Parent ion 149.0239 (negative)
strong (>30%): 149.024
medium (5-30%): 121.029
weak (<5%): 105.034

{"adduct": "[M-H]-", "candidate_formulas": "C6H8F2S (-2.0 ppm), C3H7ClN4O (+2.3 ppm), C8H6O3 (-3.4 ppm)", "formula": "C8H6O3", "fragments": "121.029 C7H5O2-; 105.034 C7H5O-", "neutral_losses": "CO (carbon monoxide) to 121.029; CO2 (carbon dioxide) to 105.034", "name": "Benzoylformic acid", "smiles": "O=C(O)C(=O)c1ccccc1", "instrument": "Orbitrap ID-X", "collision_energy": "stepped or merged NCE 15/20/60"}
